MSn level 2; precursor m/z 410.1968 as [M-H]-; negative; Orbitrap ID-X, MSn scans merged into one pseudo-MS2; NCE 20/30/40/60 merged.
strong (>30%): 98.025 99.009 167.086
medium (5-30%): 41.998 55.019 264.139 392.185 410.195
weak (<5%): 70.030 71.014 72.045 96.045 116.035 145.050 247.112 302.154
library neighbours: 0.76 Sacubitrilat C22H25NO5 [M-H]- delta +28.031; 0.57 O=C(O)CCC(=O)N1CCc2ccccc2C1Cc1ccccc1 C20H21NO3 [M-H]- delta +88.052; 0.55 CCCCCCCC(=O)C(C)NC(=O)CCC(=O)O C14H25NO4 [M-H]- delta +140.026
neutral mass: 411.2046
formula: C24H29NO5
precursor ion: C24H28NO5-
diagnostic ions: 41.998 = cyanate
class: Biphenyls and derivatives
smiles: CC(CC(Cc1ccc(-c2ccccc2)cc1)NC(=O)CCC(=O)O)C(=O)OCC
name: Sacubitril
